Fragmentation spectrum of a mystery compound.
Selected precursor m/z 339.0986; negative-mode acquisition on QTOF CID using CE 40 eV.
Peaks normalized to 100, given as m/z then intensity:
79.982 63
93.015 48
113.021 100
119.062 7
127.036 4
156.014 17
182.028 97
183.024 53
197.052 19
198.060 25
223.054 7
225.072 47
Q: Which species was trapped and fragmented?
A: [M-H]-
Q: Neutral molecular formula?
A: C16H18F2N2O2S
Q: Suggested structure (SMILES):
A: CCC(NCc1cc(F)ccc1F)c1cccc(S(N)(=O)=O)c1
